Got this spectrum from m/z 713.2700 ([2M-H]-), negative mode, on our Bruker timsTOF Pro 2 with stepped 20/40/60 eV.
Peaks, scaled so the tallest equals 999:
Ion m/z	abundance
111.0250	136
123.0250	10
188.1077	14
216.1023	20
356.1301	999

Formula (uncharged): C20H20FNO4. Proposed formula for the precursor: C40H39F2N2O8-. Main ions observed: 356.1301 C20H19FNO4-; 111.0250 C6H4FO-. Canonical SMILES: O=C(O)C1CCCCN1C(=O)c1cccc(COc2cccc(F)c2)c1.
